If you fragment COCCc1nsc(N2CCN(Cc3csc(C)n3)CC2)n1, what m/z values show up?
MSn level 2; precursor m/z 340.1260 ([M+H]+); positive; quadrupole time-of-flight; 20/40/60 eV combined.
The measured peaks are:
70.9957	21
112.0220	78 <C5H6NS+>
143.9941	4
227.0964	4 <C9H15N4OS+>
308.1005	6 <C13H18N5S2+>
340.1267	100 <C14H22N5OS2+>
Collision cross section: 182.8
